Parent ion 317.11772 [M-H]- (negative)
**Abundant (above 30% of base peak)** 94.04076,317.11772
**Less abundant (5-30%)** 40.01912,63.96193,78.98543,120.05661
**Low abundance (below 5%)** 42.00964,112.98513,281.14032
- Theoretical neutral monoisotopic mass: 318.1247
- Formulas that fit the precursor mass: C16H19ClN4O (+0.8 ppm), C11H24F2N2O2S2 (+0.8 ppm), C8H17F3N6O4 (-4.2 ppm), C11H19ClF4N4 (+4.9 ppm); 27 CHNOPSFCl formulas within 5 ppm
- Give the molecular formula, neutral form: C16H19ClN4O
- Precursor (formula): C16H18ClN4O-
- Main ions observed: 120.05661 C6H6N3-; 94.04076 C4H4N3-; 40.01912 C2H2N-
- Structure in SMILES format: CC(c1ccc(Cl)cc1)N(C)C(=O)C1CCc2n[nH]nc2C1
- Instrument: Orbitrap ID-X, MSn scans merged into one pseudo-MS2
- CE: stepped or merged NCE 20/40/45/60
